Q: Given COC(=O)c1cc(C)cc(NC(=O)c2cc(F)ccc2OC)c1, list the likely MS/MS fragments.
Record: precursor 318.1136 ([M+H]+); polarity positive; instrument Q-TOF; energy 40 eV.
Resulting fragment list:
153.035 100 C8H6FO2+
95.029 11 C6H4F+
110.017 7 C6H3FO+
97.045 5 C6H6F+
138.011 4 C7H3FO2+
243.069 2 C14H10FNO2+
Collision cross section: 177.6
